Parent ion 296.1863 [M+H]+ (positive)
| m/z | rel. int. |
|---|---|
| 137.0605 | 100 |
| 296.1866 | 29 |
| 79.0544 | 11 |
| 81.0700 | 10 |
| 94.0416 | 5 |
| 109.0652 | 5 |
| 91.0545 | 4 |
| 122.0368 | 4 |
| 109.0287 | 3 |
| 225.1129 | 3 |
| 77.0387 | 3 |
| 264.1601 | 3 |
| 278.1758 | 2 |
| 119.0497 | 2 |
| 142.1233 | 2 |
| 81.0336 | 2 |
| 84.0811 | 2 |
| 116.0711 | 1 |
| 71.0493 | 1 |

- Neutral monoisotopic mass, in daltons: 295.1784
- State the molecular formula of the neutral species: C16H25NO4
- Can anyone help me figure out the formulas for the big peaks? 137.0605 C8H9O2+; 109.0652 C7H9O+; 94.0416 C6H6O+; 81.0700 C6H9+; 79.0544 C6H7+
- Proposed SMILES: COCC1CN(C(=O)c2ccoc2C(C)C)CC(C)(C)O1
- Instrument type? Bruker timsTOF Pro 2
- Collision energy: 20/40/60 eV combined
- CCS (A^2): 169.3
